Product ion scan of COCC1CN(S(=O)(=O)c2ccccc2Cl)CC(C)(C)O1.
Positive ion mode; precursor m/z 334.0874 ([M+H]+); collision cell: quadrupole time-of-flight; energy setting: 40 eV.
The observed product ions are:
MAJOR (above 30% of base peak): 84.082 [C5H10N+], 111.001 [C6H4Cl+]
MODERATE (5-30%): 139.007, 159.126 [C8H17NO2+], 174.962 [C6H4ClO2S+]
Collision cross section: 167.4
